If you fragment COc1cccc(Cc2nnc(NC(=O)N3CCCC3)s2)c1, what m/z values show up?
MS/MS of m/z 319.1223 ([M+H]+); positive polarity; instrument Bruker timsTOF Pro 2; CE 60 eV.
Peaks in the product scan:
mass/charge    I(rel)         Annotation
--------------------------------------------
72.081         43             C4H10N+
77.039         153            C6H5+
78.046         86             C6H6+
83.991         201            C3H2NS+
85.970         440
91.054         466            C7H7+
98.060         231            C5H8NO+
103.054        30             C8H7+
121.065        999            C8H9O+
132.047        32
132.082        32
138.015        36
139.992        212            C4H2N3OS+
149.030        26
165.025        60
248.049        37             C11H10N3O2S+
CCS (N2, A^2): 179.6
